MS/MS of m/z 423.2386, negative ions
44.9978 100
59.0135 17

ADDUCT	[M+HCOO]-
NEUTRAL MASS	378.2406
FORMULA	C22H34O5
FRAGMENTS	59.0135 C2H3O2-, 44.9978 CHO2-
DIAGNOSTIC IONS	59.0135 = acetate or sugar cross-ring ion
CLASS	Terpene lactones
NP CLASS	Terpenoids / Diterpenoids
SMILES	CC(=O)OC1CC(C)C(O)(CCC2=CC(=O)OC2)C2(C)CCCC(C)(C)C12
NAME	vitexilactone
INSTRUMENT	Orbitrap ID-X
COLLISION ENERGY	NCE 60
